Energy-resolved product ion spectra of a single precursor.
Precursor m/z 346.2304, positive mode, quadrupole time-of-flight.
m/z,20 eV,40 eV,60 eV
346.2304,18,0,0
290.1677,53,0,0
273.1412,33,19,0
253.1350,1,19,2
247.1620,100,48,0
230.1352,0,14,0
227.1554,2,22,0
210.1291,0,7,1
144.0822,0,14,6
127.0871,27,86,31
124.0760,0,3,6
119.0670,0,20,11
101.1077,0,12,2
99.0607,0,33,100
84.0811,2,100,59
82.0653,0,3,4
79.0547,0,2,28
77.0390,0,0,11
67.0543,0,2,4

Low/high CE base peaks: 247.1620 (C12H21F2N2O+) / 99.0607 (C6H8F+).
Adduct	[M+H]+
Fragments	290.1677 C13H22F2N3O2+; 273.1412 C13H19F2N2O2+; 253.1350 C13H18FN2O2+; 247.1620 C12H21F2N2O+; 230.1352 C12H18F2NO+; 227.1554 C12H20FN2O+; 144.0822 C7H11FNO+; 127.0871 C6H11N2O+
Formula	C17H29F2N3O2
Smiles	CC(C)(C)NC(=O)N1CCC(NC(=O)C2CCC(F)(F)CC2)CC1
